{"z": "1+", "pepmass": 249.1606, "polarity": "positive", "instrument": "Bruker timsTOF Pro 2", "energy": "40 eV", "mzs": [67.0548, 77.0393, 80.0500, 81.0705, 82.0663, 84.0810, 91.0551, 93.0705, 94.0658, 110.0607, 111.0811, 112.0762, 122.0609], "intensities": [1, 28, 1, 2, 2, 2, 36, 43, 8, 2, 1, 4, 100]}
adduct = [M+H]+
precursor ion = C14H21N2O2+
fragments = 122.0609 C7H8NO+; 94.0658 C6H8N+; 93.0705 C7H9+; 91.0551 C7H7+; 77.0393 C6H5+
formula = C14H20N2O2
groups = amide, alcohol, piperidine, pyrrolidine
smiles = Cc1ccc(C(=O)N2C3CCC2CC(O)C3)n1C
